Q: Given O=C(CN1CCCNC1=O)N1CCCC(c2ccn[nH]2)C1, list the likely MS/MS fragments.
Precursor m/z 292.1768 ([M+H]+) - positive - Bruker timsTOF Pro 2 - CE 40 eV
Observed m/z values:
# intense [above 30% of base peak]
113.0715 152.1189
# moderate [5-30%]
83.0613 123.0925 135.0924 141.0664
# faint [below 5%]
70.0663 81.0457 150.1031
